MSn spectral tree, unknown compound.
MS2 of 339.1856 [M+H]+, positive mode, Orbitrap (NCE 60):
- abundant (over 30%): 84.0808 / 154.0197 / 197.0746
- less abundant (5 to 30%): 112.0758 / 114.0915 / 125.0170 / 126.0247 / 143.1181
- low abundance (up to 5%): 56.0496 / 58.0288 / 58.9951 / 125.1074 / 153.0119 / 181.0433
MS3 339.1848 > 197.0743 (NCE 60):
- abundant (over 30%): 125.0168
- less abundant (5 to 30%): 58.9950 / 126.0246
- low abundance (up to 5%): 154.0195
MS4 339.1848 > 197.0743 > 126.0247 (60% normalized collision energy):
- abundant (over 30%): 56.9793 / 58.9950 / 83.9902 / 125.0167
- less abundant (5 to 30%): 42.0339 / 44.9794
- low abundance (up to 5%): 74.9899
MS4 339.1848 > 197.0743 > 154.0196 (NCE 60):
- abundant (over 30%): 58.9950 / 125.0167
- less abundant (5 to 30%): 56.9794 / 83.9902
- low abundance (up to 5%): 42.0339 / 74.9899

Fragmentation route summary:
C16H27N4O2S+ -(C7H14N2O)-> C9H13N2OS+ -(C4H7O)-> C5H6N2S+
C16H27N4O2S+ -(C7H14N2O)-> C9H13N2OS+ -(C3H7)-> C6H6N2OS+
formula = C16H26N4O2S
smiles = CNC(=O)C1CCCN(C(=O)Nc2sc(C)nc2CC(C)C)C1
